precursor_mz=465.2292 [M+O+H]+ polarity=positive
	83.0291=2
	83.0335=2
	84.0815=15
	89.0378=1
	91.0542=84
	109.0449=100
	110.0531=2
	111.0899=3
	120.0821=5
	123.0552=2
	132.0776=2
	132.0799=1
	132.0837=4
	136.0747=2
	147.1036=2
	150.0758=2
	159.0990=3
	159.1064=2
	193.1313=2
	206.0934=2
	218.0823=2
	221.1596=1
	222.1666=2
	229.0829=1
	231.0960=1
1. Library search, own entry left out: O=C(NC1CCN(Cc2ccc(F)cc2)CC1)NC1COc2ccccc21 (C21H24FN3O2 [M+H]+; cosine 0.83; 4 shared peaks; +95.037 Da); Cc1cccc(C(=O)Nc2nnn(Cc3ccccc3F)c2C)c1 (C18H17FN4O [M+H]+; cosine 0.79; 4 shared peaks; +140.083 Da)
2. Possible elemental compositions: C20H36F4O4S (-0.1 ppm), C26H29FN4O2 (-1.0 ppm), C13H37ClN10OS2 (-2.6 ppm), C26H31F3O3 (+10.0 ppm); 149 CHNOPSFCl formulas within 10 ppm
3. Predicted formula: C26H29FN4O2
4. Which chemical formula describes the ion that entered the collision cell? C26H30FN4O3+
5. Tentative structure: CCN(C(=O)Nc1cccn(Cc2ccc(F)cc2)c1=O)C1CCN(Cc2ccccc2)C1
6. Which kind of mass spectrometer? Bruker timsTOF Pro 2
7. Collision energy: 60 eV
8. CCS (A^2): 216.4
